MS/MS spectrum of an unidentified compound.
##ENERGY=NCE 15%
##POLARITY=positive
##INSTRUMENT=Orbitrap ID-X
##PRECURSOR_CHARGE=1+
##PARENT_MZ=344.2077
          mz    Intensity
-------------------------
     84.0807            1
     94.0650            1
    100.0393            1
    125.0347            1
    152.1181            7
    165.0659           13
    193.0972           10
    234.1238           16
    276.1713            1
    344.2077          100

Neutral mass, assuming [M+H]+: 344.2077 - 1.0073 = 343.2004 Da.
15 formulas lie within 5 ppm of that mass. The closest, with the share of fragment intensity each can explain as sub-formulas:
C18H25N5O2 -1.2 ppm, 100%
C13H26ClN9 +1.3 ppm, 68%
C9H27FN9O2P -1.5 ppm, 58%
C10H27ClFN9O -2.0 ppm, 49%
C15H26FN5O3 -4.5 ppm, 68%
Unlike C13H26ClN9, C18H25N5O2 can explain m/z 125.0347, namely as C5H5N2O2+.
C18H25N5O2 explains the most fragment signal, so it is taken as the formula (-1.2 ppm, 9 rings plus double bonds).
So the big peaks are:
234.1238 C12H16N3O2+, loss of C6H10N2
193.0972 C10H13N2O2+, loss of C8H13N3
165.0659 C8H9N2O2+, loss of C10H17N3
152.1181 C8H14N3+, loss of C10H12N2O2
Structural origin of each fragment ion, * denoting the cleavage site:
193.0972 *C(=O)CCc1nc(C2CCCC2)no1
152.1181 *N1CCC(n2cccn2)CC1
Result: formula C18H25N5O2, SMILES O=C(CCc1nc(C2CCCC2)no1)N1CCC(n2cccn2)CC1
